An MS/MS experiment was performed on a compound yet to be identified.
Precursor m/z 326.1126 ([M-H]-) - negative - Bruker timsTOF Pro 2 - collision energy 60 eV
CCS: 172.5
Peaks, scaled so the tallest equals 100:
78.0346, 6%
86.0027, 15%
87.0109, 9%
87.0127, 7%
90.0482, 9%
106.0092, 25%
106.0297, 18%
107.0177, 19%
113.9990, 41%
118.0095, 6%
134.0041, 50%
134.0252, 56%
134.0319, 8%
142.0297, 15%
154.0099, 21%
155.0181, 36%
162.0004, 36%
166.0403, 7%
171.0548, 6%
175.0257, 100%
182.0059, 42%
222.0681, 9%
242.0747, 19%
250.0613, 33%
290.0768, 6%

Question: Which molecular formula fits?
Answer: C15H16F3N3O2
Question: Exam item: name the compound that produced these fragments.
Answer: N-[4-hydroxy-3-(trifluoromethyl)phenyl]-1-methyl-3-(propan-2-yl)-1H-pyrazole-5-carboxamide
Question: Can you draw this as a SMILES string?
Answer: CC(C)c1cc(C(=O)Nc2ccc(O)c(C(F)(F)F)c2)n(C)n1
